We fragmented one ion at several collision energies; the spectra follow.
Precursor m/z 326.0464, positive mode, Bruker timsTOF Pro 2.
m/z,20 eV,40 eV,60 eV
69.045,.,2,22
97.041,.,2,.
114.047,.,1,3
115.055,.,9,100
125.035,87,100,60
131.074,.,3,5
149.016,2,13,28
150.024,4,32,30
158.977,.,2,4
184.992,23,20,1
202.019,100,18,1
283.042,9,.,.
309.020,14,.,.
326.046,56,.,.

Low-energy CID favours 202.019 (C9H10Cl2N+), whereas high-energy CID favours 115.055 (C9H7+).
Question: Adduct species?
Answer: [M+H]+
Question: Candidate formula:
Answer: C14H13Cl2N3O2
Question: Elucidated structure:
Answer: Cc1[nH]c(=O)[nH]c1C(=O)NC1(c2c(Cl)cccc2Cl)CC1
